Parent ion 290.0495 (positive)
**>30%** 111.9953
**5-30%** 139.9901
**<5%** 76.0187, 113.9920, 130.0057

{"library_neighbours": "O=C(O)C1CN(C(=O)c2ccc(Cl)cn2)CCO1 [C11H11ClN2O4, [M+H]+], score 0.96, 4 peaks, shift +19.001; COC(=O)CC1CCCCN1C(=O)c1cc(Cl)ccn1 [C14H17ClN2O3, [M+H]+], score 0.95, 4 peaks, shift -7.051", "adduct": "[M+H]+", "neutral_mass": "289.0418", "formula": "C14H9ClFN3O", "fragments": "139.9901 C6H3ClNO+; 111.9953 C5H3ClN+; 76.0187 C5H2N+", "smiles": "c1(N(C)C(=O)c2ccc(Cl)cn2)ccc(F)cc1C#N", "name": "5-chloro-N-(2-cyano-4-fluorophenyl)-N-methylpyridine-2-carboxamide", "instrument": "Bruker timsTOF Pro 2", "collision_energy": "40 eV", "ccs": "160.3"}
